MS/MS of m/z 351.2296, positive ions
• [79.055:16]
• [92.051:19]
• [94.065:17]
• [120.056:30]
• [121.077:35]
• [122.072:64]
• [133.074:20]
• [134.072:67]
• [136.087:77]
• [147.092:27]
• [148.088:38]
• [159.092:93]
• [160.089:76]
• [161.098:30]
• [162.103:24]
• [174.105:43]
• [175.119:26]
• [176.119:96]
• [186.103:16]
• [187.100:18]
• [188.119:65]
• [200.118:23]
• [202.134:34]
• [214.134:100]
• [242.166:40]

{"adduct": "[M+H]+", "formula": "C20H26N6", "smiles": "c1nnc(C2CCCN(c3nc(C4CC4)nc4c3CCC4)C2)n1C1CC1", "instrument": "Bruker timsTOF Pro 2", "collision_energy": "60 eV", "ccs": "183.1"}
